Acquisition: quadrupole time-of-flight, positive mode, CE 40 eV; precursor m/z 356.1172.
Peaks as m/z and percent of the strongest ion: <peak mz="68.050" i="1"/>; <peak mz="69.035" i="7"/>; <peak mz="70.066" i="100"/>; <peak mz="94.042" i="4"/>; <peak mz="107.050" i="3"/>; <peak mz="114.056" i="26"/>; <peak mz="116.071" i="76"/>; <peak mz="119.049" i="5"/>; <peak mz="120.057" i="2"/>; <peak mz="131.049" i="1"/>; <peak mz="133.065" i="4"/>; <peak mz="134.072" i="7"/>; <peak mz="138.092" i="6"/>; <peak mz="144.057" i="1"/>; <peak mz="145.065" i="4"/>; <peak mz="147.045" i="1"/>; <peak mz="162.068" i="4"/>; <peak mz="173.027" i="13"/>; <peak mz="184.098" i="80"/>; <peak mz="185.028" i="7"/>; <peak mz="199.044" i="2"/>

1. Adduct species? [M+H]+
2. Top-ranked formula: C16H21NO6S
3. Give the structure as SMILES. CS(=O)(=O)c1ccc(OCCCC(=O)N2CCCC2C(=O)O)cc1
